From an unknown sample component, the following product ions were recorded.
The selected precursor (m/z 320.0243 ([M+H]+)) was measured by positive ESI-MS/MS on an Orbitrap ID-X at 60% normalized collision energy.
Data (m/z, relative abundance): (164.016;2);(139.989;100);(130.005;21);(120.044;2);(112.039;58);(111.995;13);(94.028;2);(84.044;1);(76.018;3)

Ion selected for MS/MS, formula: C14H11ClN3O2S+
Empirical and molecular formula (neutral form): C14H10ClN3O2S
Sum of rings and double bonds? 11
Structure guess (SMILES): COc1ccc2nc(NC(=O)c3cccnc3Cl)sc2c1
